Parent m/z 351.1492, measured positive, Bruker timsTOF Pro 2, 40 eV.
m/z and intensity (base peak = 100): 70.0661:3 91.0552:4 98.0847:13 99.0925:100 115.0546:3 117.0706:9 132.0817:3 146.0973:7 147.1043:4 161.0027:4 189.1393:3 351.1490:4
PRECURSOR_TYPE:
[M+H]+
Q: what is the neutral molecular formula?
C16H22N4O3S
SMILES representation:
Cc1onc(N)c1S(=O)(=O)N1CCN(C)C(Cc2ccccc2)C1
Known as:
4-[(3-benzyl-4-methylpiperazin-1-yl)sulfonyl]-5-methyl-1,2-oxazol-3-amine
